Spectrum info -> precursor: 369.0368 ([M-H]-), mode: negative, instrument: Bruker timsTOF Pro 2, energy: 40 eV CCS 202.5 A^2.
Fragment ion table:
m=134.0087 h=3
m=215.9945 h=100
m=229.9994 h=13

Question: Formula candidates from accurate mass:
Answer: C18H14N2O3S2 (-1.4 ppm), C14H14ClF3O6 (+2.6 ppm), C12H22Cl2F2O2S2 (+9.3 ppm), C20H12F2O3S (-9.3 ppm); 189 CHNOPSFCl formulas within 10 ppm
Question: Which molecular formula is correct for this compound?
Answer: C18H14N2O3S2
Question: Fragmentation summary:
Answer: 215.9945 C11H6NS2-
Question: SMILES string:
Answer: O=C(O)C1C2CN(C(=O)c3ccc(-c4nc5ccccc5s4)s3)CC21
